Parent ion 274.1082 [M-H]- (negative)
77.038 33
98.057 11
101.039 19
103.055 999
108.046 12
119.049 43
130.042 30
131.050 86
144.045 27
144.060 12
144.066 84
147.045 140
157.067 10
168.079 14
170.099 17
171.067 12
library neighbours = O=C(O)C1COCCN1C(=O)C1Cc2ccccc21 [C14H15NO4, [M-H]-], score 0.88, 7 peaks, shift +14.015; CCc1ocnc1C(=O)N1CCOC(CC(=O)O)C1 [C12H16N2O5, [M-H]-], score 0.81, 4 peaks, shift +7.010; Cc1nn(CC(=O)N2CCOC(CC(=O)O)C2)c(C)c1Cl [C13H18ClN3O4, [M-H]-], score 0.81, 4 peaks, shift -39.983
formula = C15H17NO4
smiles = O=C(O)CC1CN(C(=O)C2Cc3ccccc32)CCO1
instrument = Bruker timsTOF Pro 2
collision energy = 40 eV
ccs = 178.5
